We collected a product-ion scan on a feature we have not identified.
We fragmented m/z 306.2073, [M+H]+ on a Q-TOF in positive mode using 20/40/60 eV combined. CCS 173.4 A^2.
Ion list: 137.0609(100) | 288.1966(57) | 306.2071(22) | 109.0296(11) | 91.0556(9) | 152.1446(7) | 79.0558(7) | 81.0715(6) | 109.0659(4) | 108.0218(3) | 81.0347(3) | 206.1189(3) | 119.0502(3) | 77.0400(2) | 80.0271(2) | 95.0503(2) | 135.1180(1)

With [M+H]+ as the ion type, we get M = 306.2073 - 1.0073 = 305.2000.
With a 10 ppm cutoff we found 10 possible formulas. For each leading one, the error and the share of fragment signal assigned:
C11H27N7OS +0.8 ppm, 88%
C18H27NO3 +3.0 ppm, 100%
C13H28ClN5O +5.8 ppm, 86%
C12H28N5O2P +6.4 ppm, 42%
C11H24FN7O2 +8.1 ppm, 48%
C18H27NO3 (+3.0 ppm, RDBE 6) gives the best fit to the product ions.
Candidate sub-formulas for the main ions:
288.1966 C18H26NO2+, loss of water (H2O)
152.1446 C10H18N+, loss of C8H10O3
137.0609 C8H9O2+, loss of C10H19NO
109.0659 C7H9O+, loss of C11H19NO2
109.0296 C6H5O2+, loss of C12H23NO
108.0218 C6H4O2+, loss of C12H24NO
91.0556 C7H7+, loss of C11H21NO3
81.0715 C6H9+, loss of C12H19NO3
79.0558 C6H7+, loss of C12H21NO3
All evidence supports C18H27NO3 with the connectivity C1CCCC(O)C1C1CCCN1C(=O)c1ccoc1CCC.
Some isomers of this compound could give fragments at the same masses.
